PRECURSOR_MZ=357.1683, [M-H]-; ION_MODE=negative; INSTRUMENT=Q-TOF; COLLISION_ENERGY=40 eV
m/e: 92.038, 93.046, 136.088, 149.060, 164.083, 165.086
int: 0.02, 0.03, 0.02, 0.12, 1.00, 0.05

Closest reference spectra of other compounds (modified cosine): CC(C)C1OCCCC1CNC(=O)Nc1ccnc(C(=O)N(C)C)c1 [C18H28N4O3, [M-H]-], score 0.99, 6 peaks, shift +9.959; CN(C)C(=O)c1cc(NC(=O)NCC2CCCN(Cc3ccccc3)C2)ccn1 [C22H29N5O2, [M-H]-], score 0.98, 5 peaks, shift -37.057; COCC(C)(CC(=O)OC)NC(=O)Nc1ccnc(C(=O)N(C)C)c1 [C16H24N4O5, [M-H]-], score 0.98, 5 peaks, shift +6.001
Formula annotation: C17H22N6O3
In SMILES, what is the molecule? Cc1noc(C2CCCN(C(=O)Nc3ccnc(C(=O)N(C)C)c3)C2)n1
